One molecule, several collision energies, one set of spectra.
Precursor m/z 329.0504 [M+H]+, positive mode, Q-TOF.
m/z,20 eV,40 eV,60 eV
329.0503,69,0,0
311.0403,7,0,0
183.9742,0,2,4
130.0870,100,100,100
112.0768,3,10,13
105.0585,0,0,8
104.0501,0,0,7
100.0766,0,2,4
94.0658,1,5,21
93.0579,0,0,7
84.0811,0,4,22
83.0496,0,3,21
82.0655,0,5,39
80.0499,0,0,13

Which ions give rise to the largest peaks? 130.0870 C6H12NO2+; 112.0768 C6H10NO+; 94.0658 C6H8N+; 84.0811 C5H10N+; 83.0496 C5H7O+; 82.0655 C5H8N+; 80.0499 C5H6N+. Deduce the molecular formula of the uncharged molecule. C13H17BrN2O3. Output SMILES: Brc1ccc(NC(=O)CN2CC(O)CC2CO)cc1.
